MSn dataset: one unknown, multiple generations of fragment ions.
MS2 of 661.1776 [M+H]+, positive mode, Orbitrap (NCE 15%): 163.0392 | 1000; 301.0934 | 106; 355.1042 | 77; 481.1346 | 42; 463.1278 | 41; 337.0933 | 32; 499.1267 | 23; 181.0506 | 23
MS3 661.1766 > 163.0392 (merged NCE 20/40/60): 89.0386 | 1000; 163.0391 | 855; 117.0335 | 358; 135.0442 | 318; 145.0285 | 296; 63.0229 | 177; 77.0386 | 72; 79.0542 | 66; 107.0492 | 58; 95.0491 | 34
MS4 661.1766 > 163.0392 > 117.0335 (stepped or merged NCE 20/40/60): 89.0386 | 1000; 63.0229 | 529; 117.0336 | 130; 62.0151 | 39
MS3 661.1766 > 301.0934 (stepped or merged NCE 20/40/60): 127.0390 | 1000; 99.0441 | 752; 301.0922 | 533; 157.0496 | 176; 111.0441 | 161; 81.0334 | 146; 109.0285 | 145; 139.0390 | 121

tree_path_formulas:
C31H33O16+ -(C22H26O13)-> C9H7O3+ -(CH2O2)-> C8H5O+
C31H33O16+ -(C18H16O8)-> C13H17O8+
FORMULA	C31H32O16
CLASS	Carboxylic acids and derivatives / Pentacarboxylic acids and derivatives
SMILES	c1cc(O)c(O)cc1C=CC(=O)OC1CC(O)(C(=O)O)CC(OC(=O)C=Cc2ccc(O)c(O)c2)C1OC(=O)CC(C)(O)CC(=O)O
NAME	4-O-(4-Carboxy-3-hydroxy-3-methylbutanoyl)-3,5-di-O-caffeoylquinic acid
